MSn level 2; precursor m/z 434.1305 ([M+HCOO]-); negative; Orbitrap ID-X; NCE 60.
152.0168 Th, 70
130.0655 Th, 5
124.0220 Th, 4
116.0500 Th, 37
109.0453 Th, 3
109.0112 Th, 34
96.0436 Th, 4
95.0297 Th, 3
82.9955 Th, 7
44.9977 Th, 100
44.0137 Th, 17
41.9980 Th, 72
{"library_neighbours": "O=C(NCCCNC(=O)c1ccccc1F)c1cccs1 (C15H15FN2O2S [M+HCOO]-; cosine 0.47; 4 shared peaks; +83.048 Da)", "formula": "C18H20FN5O2S", "fragments": "152.0168 C7H6NOS-, 109.0112 C6H5S-, 82.9955 C4H3S-, 44.0137 CH2NO-, 41.9980 CNO-", "diagnostic_ions": "41.9980 = cyanate", "smiles": "Cc1c(NC(=O)NC(CCO)c2cccs2)nnn1Cc1ccccc1F"}
